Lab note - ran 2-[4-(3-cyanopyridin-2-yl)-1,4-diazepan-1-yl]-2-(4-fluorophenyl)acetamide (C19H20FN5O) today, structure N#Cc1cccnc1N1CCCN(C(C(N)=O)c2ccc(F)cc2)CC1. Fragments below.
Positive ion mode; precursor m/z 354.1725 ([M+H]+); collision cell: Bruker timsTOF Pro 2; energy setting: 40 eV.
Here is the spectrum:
(97.045 9), (109.045 7), (124.056 100), (132.056 10), (146.072 7), (152.051 8), (158.072 2), (160.088 17),
(164.088 10), (172.088 17), (186.103 3), (187.100 4), (200.106 4), (201.112 3), (203.129 7), (309.152 6)
